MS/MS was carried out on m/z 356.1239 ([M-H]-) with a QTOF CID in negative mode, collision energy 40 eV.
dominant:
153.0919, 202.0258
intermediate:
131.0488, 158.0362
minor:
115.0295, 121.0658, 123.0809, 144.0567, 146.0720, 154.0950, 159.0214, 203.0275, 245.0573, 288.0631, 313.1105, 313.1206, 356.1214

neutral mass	357.1325
fragments	202.0258 C9H4N3O3-, 158.0362 C8H4N3O-, 153.0919 C9H13O2-, 131.0488 C9H7O-, 123.0809 C8H11O-, 121.0658 C8H9O-
formula	C18H19N3O5
smiles	COC(=O)C1(C(=O)Nc2cccc(-c3noc(=O)[nH]3)c2)CC2(CCC2)C1
